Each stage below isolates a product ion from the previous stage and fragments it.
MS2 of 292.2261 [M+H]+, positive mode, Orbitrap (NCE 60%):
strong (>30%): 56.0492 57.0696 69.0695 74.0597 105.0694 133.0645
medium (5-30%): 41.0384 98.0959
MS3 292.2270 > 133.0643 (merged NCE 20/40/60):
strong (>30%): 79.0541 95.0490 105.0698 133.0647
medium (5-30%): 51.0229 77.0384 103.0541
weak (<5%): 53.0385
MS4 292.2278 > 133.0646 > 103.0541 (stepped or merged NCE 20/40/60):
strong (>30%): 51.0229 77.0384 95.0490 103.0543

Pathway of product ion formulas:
C18H30NO2+ -(C9H21NO)-> C9H9O+ -(CH2O)-> C8H7+
1. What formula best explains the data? C18H29NO2
2. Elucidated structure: CC(C)(C)c1ccc(OCC(O)CNC2CCCC2)cc1
